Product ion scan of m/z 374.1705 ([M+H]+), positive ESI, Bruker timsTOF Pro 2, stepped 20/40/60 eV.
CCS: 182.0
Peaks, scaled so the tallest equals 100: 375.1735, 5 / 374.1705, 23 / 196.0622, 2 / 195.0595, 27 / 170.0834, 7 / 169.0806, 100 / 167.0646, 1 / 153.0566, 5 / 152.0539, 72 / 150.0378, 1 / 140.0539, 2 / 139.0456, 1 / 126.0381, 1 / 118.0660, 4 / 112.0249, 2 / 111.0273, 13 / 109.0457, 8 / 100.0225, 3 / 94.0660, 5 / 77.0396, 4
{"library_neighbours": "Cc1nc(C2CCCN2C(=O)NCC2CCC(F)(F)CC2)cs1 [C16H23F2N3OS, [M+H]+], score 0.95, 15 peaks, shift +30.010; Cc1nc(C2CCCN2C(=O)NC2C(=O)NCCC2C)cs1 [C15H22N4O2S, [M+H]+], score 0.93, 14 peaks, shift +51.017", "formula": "C20H24FN3OS", "precursor_ion": "C20H25FN3OS+", "fragments": "195.0595 C9H11N2OS+; 109.0457 C7H6F+", "diagnostic_ions": "109.0457 = fluorobenzyl", "smiles": "Cc1nc(C2CCCN2C(=O)NCC2(c3ccc(F)cc3)CCC2)cs1"}
